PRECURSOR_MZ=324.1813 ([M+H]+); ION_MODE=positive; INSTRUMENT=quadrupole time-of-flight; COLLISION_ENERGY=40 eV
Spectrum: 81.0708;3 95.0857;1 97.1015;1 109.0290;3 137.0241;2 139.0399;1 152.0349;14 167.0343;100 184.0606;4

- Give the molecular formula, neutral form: C17H25NO5
- Which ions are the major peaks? 184.0606 C8H10NO4+; 167.0343 C8H7O4+; 152.0349 C7H6NO3+
- Groups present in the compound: ester, amide, methoxy, furan
- Can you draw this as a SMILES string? C1CC(C(C)(C)CNC(=O)c2cc(C)c(C(=O)OC)o2)CCO1
